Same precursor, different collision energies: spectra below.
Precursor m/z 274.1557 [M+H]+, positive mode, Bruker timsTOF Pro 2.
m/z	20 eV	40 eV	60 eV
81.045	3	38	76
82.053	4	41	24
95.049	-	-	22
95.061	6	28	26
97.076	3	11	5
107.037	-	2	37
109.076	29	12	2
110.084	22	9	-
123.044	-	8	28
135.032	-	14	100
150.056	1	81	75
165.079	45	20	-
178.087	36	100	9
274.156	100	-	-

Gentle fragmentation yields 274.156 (C15H20N3O2+) as the main ion, while stronger fragmentation makes 135.032 (C7H5NO2+) the main ion.
Fragments	178.087 C10H12NO2+, 165.079 C9H11NO2+, 150.056 C8H8NO2+, 135.032 C7H5NO2+, 123.044 C7H7O2+, 110.084 C6H10N2+, 109.076 C6H9N2+, 107.037 C6H5NO+
Formula	C15H19N3O2
Smiles	C(c1ccnn1CC)N1CCOc2ccc(OC)cc21
